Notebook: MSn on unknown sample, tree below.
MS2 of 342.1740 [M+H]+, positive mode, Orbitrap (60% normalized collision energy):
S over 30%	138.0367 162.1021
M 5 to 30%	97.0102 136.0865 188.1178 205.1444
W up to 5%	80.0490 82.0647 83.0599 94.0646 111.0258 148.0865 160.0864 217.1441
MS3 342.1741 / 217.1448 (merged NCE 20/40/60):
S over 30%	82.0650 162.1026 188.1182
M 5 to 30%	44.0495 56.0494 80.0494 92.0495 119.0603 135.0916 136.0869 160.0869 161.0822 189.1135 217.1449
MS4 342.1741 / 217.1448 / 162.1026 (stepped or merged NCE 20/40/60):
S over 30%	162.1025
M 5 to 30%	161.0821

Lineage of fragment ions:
C18H24N5S+, minus C6H7NS gives C12H17N4+, minus C3H5N gives C9H12N3+
{"formula": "C18H23N5S", "smiles": "c1cc(N2CCN(Cc3nc4c(s3)CCC4)CC2)nnc1C1CC1"}
